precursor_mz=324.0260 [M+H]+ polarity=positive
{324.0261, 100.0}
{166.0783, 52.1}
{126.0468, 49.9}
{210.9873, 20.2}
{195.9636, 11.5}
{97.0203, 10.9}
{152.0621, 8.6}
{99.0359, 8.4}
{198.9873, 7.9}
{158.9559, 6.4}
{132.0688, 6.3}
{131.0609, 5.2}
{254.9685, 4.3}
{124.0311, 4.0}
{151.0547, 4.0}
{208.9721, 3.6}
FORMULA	C12H11BrFN5
SMILES	Fc1cnc(N2CCCC2c2ncc(Br)cn2)nc1
NAME	2-[2-(5-bromopyrimidin-2-yl)pyrrolidin-1-yl]-5-fluoropyrimidine
INSTRUMENT	Bruker timsTOF Pro 2
COLLISION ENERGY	stepped 20/40/60 eV
CCS	159.3
